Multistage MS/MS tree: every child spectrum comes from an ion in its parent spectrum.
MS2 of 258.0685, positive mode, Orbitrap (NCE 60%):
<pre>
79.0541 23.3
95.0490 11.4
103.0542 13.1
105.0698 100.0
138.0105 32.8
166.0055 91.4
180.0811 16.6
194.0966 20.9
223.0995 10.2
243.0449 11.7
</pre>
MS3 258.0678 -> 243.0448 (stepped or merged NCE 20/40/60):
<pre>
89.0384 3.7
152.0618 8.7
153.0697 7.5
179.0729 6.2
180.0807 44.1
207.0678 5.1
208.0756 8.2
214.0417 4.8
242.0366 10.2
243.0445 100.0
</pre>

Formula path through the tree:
C15H13ClNO+ -(CH3)-> C14H10ClNO+
1. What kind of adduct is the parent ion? [M+H]+
2. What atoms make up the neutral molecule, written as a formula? C15H12ClNO
3. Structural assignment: Cc1ccc(C2=Nc3ccc(Cl)cc3OC2)cc1
